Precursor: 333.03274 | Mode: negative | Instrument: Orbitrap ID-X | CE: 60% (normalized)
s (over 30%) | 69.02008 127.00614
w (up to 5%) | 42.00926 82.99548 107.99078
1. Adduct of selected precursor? [M-H]-
2. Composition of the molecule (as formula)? C13H11ClN6OS
3. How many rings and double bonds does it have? 11
4. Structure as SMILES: c1cc(C(CC(=O)Nc2ccc(Cl)cn2)n2cnnn2)cs1
